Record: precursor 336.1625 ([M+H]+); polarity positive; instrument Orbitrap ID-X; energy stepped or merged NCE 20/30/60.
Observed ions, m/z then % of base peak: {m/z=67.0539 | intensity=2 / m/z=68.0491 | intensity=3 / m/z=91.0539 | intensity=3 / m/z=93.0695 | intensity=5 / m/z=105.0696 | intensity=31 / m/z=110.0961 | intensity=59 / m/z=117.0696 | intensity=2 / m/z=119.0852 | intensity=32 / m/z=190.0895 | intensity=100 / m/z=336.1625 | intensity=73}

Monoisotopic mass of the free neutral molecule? 335.1555. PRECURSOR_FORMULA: C18H26NO3S+. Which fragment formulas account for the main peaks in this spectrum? 190.0895 C8H16NO2S+; 119.0852 C9H11+; 110.0961 C7H12N+; 105.0696 C8H9+; 93.0695 C7H9+. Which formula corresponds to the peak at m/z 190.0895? C8H16NO2S+. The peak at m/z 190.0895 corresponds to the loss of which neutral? C10H10O. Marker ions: 91.0539 = benzyl/tropylium. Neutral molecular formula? C18H25NO3S. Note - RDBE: 7. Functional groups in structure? amide; benzene ring; piperidine; pyrrolidine. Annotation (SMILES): Cc1ccccc1CCC(=O)N1C2CCC1CC(S(C)(=O)=O)C2.
